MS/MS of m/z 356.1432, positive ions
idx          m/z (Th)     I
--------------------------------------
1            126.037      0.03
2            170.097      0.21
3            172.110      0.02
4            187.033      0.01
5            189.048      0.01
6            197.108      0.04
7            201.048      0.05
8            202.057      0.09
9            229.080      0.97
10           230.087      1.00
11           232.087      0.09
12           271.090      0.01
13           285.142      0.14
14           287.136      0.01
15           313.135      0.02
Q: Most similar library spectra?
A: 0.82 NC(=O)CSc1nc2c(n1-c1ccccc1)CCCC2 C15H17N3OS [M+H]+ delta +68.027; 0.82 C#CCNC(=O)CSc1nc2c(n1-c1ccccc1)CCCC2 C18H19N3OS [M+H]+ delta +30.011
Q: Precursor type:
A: [M+H-NH3]+
Q: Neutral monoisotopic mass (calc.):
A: 372.1620
Q: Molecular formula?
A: C19H24N4O2S
Q: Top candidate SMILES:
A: CC(C)C(Sc1nc2c(n1-c1ccccc1)CCCC2)C(=O)NC(N)=O
Q: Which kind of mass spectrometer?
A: Bruker timsTOF Pro 2
Q: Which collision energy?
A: 40 eV
Q: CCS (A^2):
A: 182.9
